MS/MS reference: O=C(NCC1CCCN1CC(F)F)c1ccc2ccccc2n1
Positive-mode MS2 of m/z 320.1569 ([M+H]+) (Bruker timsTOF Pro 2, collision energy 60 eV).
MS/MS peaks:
**S above 30% of base peak** 128.050 [C9H6N+] 134.078 [C6H10F2N+]
**M 5-30%** 65.020 [C2H3F2+] 74.040 [C3H5FN+] 92.031 [C3H4F2N+] 94.047 [C3H6F2N+] 120.062 [C5H8F2N+] 148.094 [C7H12F2N+]
Collision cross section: 174.8
